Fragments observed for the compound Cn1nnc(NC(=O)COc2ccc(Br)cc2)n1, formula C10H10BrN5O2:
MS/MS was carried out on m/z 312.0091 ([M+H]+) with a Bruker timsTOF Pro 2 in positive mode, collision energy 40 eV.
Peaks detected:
77.0386 27.1
78.0466 57.9
84.0555 25.9
99.0547 100.0
106.0424 23.9
112.0508 10.0
112.0627 54.5
140.0573 61.2
141.0650 17.5
154.9498 95.7
156.9644 25.5
171.9517 7.6
184.9589 47.5
Collision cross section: 164.5
